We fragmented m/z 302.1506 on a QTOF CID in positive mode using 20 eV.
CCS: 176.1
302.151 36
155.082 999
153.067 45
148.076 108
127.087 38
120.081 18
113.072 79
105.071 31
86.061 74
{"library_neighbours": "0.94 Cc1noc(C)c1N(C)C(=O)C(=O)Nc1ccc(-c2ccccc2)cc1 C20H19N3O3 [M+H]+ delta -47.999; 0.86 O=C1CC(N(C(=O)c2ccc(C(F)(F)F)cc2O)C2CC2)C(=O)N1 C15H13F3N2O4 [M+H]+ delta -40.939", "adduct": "[M+H]+", "formula": "C16H19N3O3", "precursor_ion": "C16H20N3O3+", "fragments": "155.082 C7H11N2O2+; 153.067 C7H9N2O2+; 148.076 C9H10NO+; 127.087 C6H11N2O+; 113.072 C5H9N2O+; 105.071 C8H9+", "name": "N-(3,5-dimethyl-1,2-oxazol-4-yl)-N'-(2,5-dimethylphenyl)-N-methylethanediamide", "smiles": "Cc1ccc(C)c(NC(=O)C(=O)N(C)c2c(C)noc2C)c1"}
